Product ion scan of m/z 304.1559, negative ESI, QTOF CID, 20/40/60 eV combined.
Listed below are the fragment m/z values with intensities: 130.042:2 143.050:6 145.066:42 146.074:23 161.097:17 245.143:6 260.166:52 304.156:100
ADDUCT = [M-H]-
NEUTRAL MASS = 305.1627
FORMULA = C17H23NO4
FRAGMENTS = 260.166 C16H22NO2-, 245.143 C15H19NO2-, 161.097 C11H13O-, 146.074 C10H10O-, 145.066 C10H9O-
SMILES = CCCCN1C(=O)CCC(C(=O)O)C1c1ccc(OC)cc1
NAME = 1-butyl-2-(4-methoxyphenyl)-6-oxopiperidine-3-carboxylic acid
